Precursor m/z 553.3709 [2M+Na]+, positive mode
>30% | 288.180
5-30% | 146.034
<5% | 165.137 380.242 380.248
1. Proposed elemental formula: C13H23N5O
2. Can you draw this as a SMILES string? CN(C)CC1CCN(C(=O)NCc2cc[nH]n2)CC1
3. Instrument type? Bruker timsTOF Pro 2
4. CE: 20/40/60 eV combined
5. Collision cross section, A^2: 244.0
